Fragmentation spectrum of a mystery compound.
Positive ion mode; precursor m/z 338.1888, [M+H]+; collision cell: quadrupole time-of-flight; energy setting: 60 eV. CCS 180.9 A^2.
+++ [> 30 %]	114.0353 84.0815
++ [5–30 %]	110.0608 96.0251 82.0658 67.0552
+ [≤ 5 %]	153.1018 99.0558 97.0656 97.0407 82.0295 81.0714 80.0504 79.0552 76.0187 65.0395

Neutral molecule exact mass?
337.1802
Which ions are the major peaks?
114.0353 C5H5FNO+, 96.0251 C5H3FN+, 84.0815 C5H10N+, 82.0658 C5H8N+, 81.0714 C6H9+, 67.0552 C5H7+
Precursor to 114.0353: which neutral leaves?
C12H20N2O2
Determine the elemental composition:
C17H24FN3O3
Unsaturation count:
7
Structure, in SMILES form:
CC1(C)COCC1NC(=O)N1CCC(Oc2ncccc2F)CC1
Identity:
N-(4,4-dimethyloxolan-3-yl)-4-[(3-fluoropyridin-2-yl)oxy]piperidine-1-carboxamide
